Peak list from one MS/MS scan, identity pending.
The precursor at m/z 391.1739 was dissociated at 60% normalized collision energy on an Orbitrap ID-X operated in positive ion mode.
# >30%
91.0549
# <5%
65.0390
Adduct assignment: [M+H]+. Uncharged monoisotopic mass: 390.1667. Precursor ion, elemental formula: C20H22F3N4O+. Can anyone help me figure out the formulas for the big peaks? 65.0390 C5H5+. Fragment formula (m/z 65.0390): C5H5+. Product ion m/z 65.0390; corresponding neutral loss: C15H17F3N4O. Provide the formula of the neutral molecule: C20H21F3N4O. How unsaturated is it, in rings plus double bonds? 11. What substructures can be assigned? amide, tertiary amine, benzene ring, pyrrolidine, pyrimidine, trifluoromethyl. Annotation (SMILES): C1C2CN(Cc3ccccc3)CC2CN1C(=O)c1cc(C(F)(F)F)nc(C)n1.
